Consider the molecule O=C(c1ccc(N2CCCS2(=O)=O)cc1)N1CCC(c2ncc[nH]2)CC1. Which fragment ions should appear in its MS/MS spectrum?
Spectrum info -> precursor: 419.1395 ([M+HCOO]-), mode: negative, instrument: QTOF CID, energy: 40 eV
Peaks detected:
Medium, 5–30 %: 90.9852 [C2H3O2S-], 239.0505, 309.1718 [C18H21N4O-]
Tall, > 30 %: 121.0777 [C7H9N2-], 281.1405 [C16H17N4O-], 373.1336 [C18H21N4O3S-]
Ion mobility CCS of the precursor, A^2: 197.5
